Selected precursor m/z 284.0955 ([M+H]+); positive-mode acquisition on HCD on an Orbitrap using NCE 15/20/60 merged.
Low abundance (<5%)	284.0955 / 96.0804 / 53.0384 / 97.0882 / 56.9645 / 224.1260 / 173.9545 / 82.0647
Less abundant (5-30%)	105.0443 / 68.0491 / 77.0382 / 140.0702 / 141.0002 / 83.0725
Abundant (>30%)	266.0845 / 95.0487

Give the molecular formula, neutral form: C13H17NO4S
Proposed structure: O=C(O)CC1CCCN(S(=O)(=O)c2ccccc2)C1
